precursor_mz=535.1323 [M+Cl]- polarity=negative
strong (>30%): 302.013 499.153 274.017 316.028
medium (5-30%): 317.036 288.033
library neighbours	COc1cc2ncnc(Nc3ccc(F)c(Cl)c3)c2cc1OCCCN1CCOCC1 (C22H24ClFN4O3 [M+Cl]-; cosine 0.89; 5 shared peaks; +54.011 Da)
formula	C25H26ClFN4O4
groups	methoxy; tertiary amine; aniline nitrogen; benzene ring; pyrrolidine; pyrimidine; aryl fluoride
smiles	COc1cc2ncnc(Nc3ccc(F)c(Cl)c3)c2cc1OCCN1CC2(CC2)C2(C1)OCCO2
name	Simotinib
instrument	Orbitrap ID-X
collision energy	merged NCE 15/20/60
